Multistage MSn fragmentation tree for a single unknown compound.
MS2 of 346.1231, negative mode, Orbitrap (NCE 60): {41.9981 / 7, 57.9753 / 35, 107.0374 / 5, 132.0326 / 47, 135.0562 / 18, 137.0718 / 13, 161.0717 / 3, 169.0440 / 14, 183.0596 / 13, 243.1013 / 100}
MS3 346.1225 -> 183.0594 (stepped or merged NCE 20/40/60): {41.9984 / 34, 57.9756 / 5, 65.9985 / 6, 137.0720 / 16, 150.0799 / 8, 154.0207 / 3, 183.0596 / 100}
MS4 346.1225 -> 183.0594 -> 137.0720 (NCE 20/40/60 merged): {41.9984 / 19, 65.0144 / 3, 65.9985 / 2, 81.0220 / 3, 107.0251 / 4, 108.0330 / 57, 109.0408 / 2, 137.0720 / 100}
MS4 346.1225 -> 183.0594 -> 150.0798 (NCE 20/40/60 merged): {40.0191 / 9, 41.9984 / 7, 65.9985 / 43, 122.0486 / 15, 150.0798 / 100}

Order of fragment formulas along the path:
C17H20N3O3S- -(C9H9NO2)-> C8H11N2OS- -(CH2S)-> C7H9N2O-
C17H20N3O3S- -(C9H9NO2)-> C8H11N2OS- -(HS)-> C8H10N2O-
Adduct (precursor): [M-H]-. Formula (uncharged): C17H21N3O3S. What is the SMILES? CCCc1cc(=O)nc(SCC(=O)Nc2ccc(OCC)cc2)[nH]1.
